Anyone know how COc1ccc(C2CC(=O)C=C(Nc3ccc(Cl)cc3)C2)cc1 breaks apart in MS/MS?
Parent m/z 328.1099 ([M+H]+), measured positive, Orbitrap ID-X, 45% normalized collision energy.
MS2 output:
{"mz_array": [43.018,121.065,131.073,133.065,152.026,158.072,159.080,161.060,168.057,170.073,173.096,177.091,180.021,183.080,185.084,186.067,194.037,201.091,220.052,328.110], "intensity_array": [0.07,0.10,0.10,0.13,0.21,0.24,0.09,0.61,0.07,0.16,0.17,0.08,0.05,0.23,0.06,0.06,1.00,0.35,0.36,0.78], "assignment": ["C2H3O+","C8H9O+","C9H9N+","C9H9O+","C8H7ClN+","","C11H11O+","C10H9O2+","C9H11ClN+","","C12H13O+","C11H13O2+","C9H7ClNO+","C13H11O+","C12H11NO+","","C10H9ClNO+","C13H13O2+","C12H11ClNO+","C19H19ClNO2+"]}
